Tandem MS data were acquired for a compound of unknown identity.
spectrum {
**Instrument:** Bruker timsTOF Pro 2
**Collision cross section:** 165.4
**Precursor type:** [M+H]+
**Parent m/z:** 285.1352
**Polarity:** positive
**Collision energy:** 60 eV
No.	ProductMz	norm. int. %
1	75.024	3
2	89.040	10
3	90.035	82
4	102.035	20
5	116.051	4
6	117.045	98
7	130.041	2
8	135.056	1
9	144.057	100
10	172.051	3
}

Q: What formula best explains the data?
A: C15H16N4O2
Q: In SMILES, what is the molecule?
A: O=C(c1cccc(-c2ncn[nH]2)c1)N1CCOCC12CC2
